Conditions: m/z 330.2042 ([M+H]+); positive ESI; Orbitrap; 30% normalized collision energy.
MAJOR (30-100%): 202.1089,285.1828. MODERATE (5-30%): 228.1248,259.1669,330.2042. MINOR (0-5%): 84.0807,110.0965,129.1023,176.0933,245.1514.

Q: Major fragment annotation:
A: 285.1828 C15H21N6+, 228.1248 C12H14N5+, 202.1089 C10H12N5+
Q: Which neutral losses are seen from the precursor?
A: CH3NO (formamide (or NH3 + CO)) to 285.1828
Q: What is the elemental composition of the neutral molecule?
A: C16H23N7O
Q: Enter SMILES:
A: c1(-n2cccn2)cc(C)nc(N2CCN(C(C)(C)C(N)=O)CC2)n1
